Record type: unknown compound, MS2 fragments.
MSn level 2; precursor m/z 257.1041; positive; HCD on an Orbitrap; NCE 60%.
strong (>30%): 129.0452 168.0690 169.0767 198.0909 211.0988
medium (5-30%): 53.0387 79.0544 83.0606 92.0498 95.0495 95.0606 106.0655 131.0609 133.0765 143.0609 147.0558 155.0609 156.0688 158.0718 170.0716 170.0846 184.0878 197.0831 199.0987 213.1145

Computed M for [M+H]+: 257.1041 - 1.0073 = 256.0968
10 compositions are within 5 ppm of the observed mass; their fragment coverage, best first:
C13H12N4O2 +3.1 ppm, 100%
C9H17FO7 +3.9 ppm, 27%
C10H13FN4O3 -1.3 ppm, 23%
C11H17N2O3P -3.3 ppm, 23%
C12H17ClN2O2 -4.0 ppm, 18%
C9H17FO7 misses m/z 129.0452; C13H12N4O2 gets it as C8H5N2+.
The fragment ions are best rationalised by C13H12N4O2 (delta +3.1 ppm, RDBE 10).
Interpretation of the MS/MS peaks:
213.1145 C12H13N4+, loss of carbon dioxide (CO2)
211.0988 C12H11N4+, loss of formic acid (or H2O + CO) (CH2O2)
199.0987 C11H11N4+, loss of C2H2O2
197.0831 C11H9N4+, loss of acetic acid (C2H4O2)
147.0558 C8H7N2O+, loss of C5H6N2O
143.0609 C9H7N2+, loss of C4H6N2O2
131.0609 C8H7N2+, loss of C5H6N2O2
129.0452 C8H5N2+, loss of C5H8N2O2
83.0606 C4H7N2+, loss of C9H6N2O2
Matched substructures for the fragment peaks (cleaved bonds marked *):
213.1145 *Cn1c(-c2ccn(C)n2)nc2ccccc21
211.0988 *Cn1c(-c2ccn(C)n2)nc2ccccc21
199.0987 *n1c(-c2ccn(C)n2)nc2ccccc21
197.0831 *n1c(-c2ccn(C)n2)nc2ccccc21
Result: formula C13H12N4O2, SMILES Cn1ccc(-c2nc3ccccc3n2CC(=O)O)n1
